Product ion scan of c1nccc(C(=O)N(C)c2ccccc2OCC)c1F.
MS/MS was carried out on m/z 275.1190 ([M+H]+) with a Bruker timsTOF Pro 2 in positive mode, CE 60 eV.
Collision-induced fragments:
# 5–30 %
70.0222 77.0395 79.0425 80.0505 91.0421 95.0495 96.0252 108.0453 111.0483 122.0606 135.0322 150.0556 155.0609 156.0680 169.0766 183.0561 184.0636 197.0718
# > 30 %
94.0656 97.0328
